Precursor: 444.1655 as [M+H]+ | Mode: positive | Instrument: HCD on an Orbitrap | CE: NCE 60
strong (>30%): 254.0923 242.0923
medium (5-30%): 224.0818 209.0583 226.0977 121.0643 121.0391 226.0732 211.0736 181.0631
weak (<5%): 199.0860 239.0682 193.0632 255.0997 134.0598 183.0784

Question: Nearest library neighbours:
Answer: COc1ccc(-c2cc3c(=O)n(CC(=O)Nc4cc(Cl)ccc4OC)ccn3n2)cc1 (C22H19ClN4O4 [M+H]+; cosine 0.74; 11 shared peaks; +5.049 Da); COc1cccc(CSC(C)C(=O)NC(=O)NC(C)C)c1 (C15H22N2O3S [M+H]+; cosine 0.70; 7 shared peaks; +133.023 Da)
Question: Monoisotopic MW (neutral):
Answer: 443.1594
Question: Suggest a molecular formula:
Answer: C24H21N5O4
Question: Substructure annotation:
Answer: methoxy; benzene ring; pyrazole
Question: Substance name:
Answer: 5-{[3-(3-ETHOXYPHENYL)-1,2,4-OXADIAZOL-5-YL]METHYL}-2-(3-METHOXYPHENYL)-4H,5H-PYRAZOLO[1,5-A]PYRAZIN-4-ONE
Question: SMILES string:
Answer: c1c(OCC)cccc1-c1noc(Cn2ccn3nc(-c4cccc(OC)c4)cc3c2=O)n1
